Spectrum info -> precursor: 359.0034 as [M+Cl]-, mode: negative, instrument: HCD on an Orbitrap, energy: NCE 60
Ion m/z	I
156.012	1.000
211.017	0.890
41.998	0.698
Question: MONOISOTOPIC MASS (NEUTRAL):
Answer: 324.0335
Question: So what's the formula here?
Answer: C14H13ClN2O3S
Question: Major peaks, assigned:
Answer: 41.998 CNO-
Question: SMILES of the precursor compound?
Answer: NS(=O)(=O)c1ccc(CNC(=O)c2ccccc2Cl)cc1
